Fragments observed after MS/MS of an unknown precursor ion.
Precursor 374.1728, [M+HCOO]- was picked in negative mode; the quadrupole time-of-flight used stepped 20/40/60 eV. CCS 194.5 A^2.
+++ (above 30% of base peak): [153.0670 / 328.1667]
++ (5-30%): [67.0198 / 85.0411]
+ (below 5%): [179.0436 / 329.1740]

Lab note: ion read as [M+HCOO]-, so M = 374.1728 - 44.9982 = 329.1746 Da.
Taking C18H23N3O3 from the 35 candidates at 10 ppm (+2.0 ppm error, RDBE 9).
Breaking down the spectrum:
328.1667 C18H22N3O3-, loss of formic acid from the adduct (CH2O2)
153.0670 C7H9N2O2-, loss of C12H15NO3
85.0411 C3H5N2O-, loss of C16H19NO4
67.0198 C4H3O-, loss of C15H21N3O4
Matched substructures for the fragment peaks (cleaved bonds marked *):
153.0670 *NCCNC(=O)c1ccco1
67.0198 *c1ccco1
Candidate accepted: CC(CCc1ccccc1)NC(=O)NCCNC(=O)c1ccco1, C18H23N3O3.
